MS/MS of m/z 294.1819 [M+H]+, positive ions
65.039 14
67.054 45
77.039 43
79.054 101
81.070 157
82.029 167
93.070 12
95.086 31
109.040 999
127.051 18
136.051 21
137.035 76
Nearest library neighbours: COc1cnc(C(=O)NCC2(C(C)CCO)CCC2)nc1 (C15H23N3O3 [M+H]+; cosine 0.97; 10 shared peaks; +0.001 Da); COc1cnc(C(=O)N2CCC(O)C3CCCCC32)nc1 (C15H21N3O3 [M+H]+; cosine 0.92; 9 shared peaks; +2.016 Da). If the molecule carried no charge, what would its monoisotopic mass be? 293.1739. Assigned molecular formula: C15H23N3O3. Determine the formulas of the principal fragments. 137.035 C6H5N2O2+, 109.040 C5H5N2O+, 95.086 C7H11+, 81.070 C6H9+, 79.054 C6H7+, 67.054 C5H7+. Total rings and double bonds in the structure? 6. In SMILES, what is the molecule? COc1cnc(C(=O)NCC2(CCO)CCCCC2)nc1. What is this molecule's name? N-{[1-(2-hydroxyethyl)cyclohexyl]methyl}-5-methoxypyrimidine-2-carboxamide. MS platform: Bruker timsTOF Pro 2. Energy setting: 60 eV. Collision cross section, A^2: 168.3.
